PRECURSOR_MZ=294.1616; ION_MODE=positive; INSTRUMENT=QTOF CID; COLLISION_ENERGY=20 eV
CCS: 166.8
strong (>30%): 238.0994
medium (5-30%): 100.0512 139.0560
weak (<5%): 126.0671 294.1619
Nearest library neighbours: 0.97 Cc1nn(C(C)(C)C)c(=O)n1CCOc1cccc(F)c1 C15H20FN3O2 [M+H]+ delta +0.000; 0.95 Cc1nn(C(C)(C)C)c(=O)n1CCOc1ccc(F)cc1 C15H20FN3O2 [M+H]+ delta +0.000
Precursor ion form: [M+H]+
Formula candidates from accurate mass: C15H20FN3O2 (+1.3 ppm), C10H21ClFN7 (+4.2 ppm), C8H17F2N9O (+6.5 ppm), C13H19F4N3 (+9.6 ppm); 14 CHNOPSFCl formulas within 10 ppm
Anyone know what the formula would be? C15H20FN3O2
Annotation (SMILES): Cc1nn(C(C)(C)C)c(=O)n1CCOc1ccccc1F
What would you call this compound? 1-tert-butyl-4-[2-(2-fluorophenoxy)ethyl]-3-methyl-4,5-dihydro-1H-1,2,4-triazol-5-one
